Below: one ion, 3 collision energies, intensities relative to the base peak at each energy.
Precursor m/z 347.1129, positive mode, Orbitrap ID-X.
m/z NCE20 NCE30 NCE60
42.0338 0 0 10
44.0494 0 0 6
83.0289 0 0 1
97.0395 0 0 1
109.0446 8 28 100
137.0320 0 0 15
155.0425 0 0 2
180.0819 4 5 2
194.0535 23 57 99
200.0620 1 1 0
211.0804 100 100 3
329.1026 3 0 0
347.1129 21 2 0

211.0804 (C6H10F3N4O+) dominates at low energy and 109.0446 (C7H6F+) at high energy.
Question: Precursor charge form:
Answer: [M+H]+
Question: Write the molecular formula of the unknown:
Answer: C14H14F4N4O2
Question: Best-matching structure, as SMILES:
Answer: Cn1c(C(F)(F)F)nn(CCNC(=O)Cc2ccc(F)cc2)c1=O
